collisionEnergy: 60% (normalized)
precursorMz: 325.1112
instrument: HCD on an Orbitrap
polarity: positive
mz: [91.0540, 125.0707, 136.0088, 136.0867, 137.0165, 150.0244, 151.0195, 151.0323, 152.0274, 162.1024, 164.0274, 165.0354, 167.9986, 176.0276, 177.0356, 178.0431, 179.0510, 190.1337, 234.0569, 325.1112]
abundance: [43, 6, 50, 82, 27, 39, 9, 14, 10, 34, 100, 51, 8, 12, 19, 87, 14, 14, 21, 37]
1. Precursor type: [M+H]+
2. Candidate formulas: C15H18FN2O3P (+0.1 ppm), C17H16N4OS (-1.7 ppm), C14H22F2O2S2 (+3.1 ppm), C12H19F2N2O4P (-3.5 ppm), C8H15F2N8O2P (+4.8 ppm); 29 CHNOPSFCl formulas within 5 ppm
3. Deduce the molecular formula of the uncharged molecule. C17H16N4OS
4. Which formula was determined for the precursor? C17H17N4OS+
5. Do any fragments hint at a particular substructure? 91.0540 = benzyl/tropylium
6. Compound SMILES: C(c1ccccc1)N1CCN(c2ncnc3ccsc23)CC1=O
